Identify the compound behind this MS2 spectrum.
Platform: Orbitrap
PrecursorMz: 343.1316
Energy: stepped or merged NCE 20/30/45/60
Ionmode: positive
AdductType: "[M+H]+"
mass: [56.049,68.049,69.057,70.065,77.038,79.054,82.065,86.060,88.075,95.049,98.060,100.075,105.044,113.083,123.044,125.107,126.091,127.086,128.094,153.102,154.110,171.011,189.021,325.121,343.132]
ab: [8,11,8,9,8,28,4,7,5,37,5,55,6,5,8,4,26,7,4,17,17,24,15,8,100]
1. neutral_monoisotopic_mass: 342.1249
2. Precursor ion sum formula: C15H23N2O5S+
3. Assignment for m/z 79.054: C6H7+
4. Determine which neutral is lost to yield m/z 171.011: C8H16N2O2
5. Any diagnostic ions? 100.075 = methylene-morpholinium; 77.038 = phenyl; 70.065 = pyrrolinium (proline/pyrrolidine immonium)
6. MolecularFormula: C15H22N2O5S
7. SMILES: COc1ccccc1S(=O)(=O)N1CC(O)C(N2CCOCC2)C1
